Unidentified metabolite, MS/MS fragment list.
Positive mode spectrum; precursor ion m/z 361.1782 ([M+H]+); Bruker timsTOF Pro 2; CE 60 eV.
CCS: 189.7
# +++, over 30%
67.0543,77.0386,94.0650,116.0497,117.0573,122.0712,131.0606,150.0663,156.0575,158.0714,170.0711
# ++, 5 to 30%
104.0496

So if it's [M+H]+, the molecule itself is 361.1782 - 1.0073 = 360.1709 Da.
Tolerance 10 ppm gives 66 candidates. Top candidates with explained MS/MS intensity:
C17H21FN6O2 -0.2 ppm, 100%
C18H25N4O2P -1.6 ppm, 100%
C19H25ClN4O -2.1 ppm, 100%
C12H22ClFN10 +2.2 ppm, 85%
C20H20N6O +3.0 ppm, 100%
Rather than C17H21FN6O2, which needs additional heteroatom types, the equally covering C20H20N6O is selected (+3.0 ppm, RDBE 14).
Which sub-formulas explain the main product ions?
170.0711 C10H8N3+, loss of C10H13N3O
158.0714 C9H8N3+, loss of C11H13N3O
156.0575 C9H6N3+, loss of C11H15N3O
131.0606 C8H7N2+, loss of C12H14N4O
122.0712 C6H8N3+, loss of C14H13N3O
117.0573 C8H7N+, loss of C12H14N5O
116.0497 C8H6N+, loss of C12H15N5O
77.0386 C6H5+, loss of C14H16N6O; phenyl
Product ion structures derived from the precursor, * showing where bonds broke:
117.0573 *c1cccc2[nH]ccc12
116.0497 *c1cccc2[nH]ccc12
The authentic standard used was 1-cyclobutyl-6-[3-(1H-indol-4-yl)-1,2,4-oxadiazol-5-yl]-4,5,6,7-tetrahydro-1H-1,2,3-benzotriazole, C20H20N6O, SMILES c1cc(-c2noc(C3CCc4nnn(C5CCC5)c4C3)n2)c2cc[nH]c2c1.
